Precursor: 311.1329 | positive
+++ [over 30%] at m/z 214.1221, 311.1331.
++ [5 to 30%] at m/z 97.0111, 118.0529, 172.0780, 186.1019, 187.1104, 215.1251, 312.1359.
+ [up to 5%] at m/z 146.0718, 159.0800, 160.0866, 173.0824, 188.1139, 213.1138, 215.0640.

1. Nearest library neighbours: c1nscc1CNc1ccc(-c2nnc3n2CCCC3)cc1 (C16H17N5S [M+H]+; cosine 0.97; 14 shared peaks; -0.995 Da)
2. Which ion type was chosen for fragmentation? [M+H]+
3. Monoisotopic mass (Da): 310.1252
4. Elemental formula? C17H18N4S
5. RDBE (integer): 11
6. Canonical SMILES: c1cc(CNc2ccc(-c3nnc4n3CCCC4)cc2)cs1
7. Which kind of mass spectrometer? Bruker timsTOF Pro 2
8. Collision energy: stepped 20/40/60 eV
9. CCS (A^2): 181.5
